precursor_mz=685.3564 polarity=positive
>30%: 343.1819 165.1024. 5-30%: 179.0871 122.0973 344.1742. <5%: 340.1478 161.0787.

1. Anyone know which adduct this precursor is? [2M+H]+
2. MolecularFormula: C20H23FN2O2
3. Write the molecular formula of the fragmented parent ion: C40H47F2N4O4+
4. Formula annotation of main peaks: 343.1819 C20H24FN2O2+, 179.0871 C11H12FO+, 165.1024 C9H13N2O+
5. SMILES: CN(C)c1cccc(C(=O)NC2(c3cccc(F)c3)CCOCC2)c1
6. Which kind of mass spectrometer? Bruker timsTOF Pro 2
7. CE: 40 eV
8. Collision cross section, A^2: 254.9
